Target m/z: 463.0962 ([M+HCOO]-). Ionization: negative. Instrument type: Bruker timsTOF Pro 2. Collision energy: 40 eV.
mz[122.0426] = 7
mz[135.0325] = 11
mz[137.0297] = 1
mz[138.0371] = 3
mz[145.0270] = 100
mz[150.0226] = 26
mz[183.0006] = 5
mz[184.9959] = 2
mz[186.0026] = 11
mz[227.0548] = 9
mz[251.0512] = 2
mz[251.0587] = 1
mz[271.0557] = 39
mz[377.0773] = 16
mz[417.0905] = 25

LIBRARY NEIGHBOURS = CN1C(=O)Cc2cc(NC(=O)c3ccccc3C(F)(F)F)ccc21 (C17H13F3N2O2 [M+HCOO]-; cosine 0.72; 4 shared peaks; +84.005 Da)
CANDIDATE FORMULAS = C15H28ClO7PS (-0.5 ppm), C18H18F4N2O3S (+1.4 ppm), C11H22ClF3N2O9 (+3.4 ppm); 255 CHNOPSFCl formulas within 10 ppm
FORMULA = C18H18F4N2O3S
PRECURSOR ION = C19H19F4N2O5S-
NEUTRAL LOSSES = CH2O2 (formic acid from the adduct) to 417.0905
SMILES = O=S(=O)(c1cc(NCc2ccccc2C(F)(F)F)ccc1F)N1CCOCC1
NAME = 4-fluoro-3-(morpholine-4-sulfonyl)-N-{[2-(trifluoromethyl)phenyl]methyl}aniline
